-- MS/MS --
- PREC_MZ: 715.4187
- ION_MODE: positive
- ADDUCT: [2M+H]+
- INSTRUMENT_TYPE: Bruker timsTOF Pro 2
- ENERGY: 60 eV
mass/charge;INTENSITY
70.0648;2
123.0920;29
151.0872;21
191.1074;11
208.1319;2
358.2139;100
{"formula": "C20H27N3O3", "fragments": "358.2139 C20H28N3O3+; 191.1074 C12H15O2+; 151.0872 C8H11N2O+; 123.0920 C7H11N2+", "smiles": "COc1ccc(C2CCCN2C(=O)Cc2c(C)nn(C)c2C)cc1OC"}
